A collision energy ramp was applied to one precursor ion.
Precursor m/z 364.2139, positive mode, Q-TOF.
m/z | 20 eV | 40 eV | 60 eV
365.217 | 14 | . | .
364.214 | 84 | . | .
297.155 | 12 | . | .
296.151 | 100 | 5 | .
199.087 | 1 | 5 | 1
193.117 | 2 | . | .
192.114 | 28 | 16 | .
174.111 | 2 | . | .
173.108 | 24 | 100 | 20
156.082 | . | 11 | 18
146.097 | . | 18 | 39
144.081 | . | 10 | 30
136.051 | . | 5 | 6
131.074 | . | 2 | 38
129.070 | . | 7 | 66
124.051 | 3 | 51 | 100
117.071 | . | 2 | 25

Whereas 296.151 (C16H18N5O+) is the most intense fragment under gentle conditions, 124.051 (C5H6N3O+) prevails under harsh ones.
Which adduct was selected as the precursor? [M+H]+. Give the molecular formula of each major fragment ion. 296.151 C16H18N5O+; 192.114 C10H14N3O+; 173.108 C11H13N2+; 156.082 C11H10N+; 146.097 C10H12N+; 144.081 C10H10N+; 131.074 C9H9N+; 129.070 C10H9+. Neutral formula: C21H25N5O. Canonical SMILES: Cc1cc(NC(=O)N2CCc3c(CC#N)cccc3C2)nn1C(C)C1CC1.
